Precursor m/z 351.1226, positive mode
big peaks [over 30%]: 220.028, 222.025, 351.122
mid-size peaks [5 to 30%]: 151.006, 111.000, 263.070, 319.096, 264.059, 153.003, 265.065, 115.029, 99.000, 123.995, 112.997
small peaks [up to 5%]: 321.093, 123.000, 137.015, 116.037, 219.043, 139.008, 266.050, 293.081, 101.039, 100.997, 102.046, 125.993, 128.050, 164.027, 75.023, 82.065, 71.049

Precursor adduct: [M+H]+. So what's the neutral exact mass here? 350.1146. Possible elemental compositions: C21H18O5 (-0.3 ppm), C16H19ClN4O3 (+2.2 ppm), C12H25Cl2FN2O4 (-6.3 ppm), C12H15FN10S (-9.3 ppm); 101 CHNOPSFCl formulas within 10 ppm. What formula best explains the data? C16H19ClN4O3. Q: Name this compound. 4-[2-(3-chlorophenyl)-5-methyl-2H-1,2,3-triazole-4-carbonyl]-2-(methoxymethyl)morpholine. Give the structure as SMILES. COCC1CN(C(=O)c2nn(-c3cccc(Cl)c3)nc2C)CCO1. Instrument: Bruker timsTOF Pro 2. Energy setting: 20/40/60 eV combined. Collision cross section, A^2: 182.9.
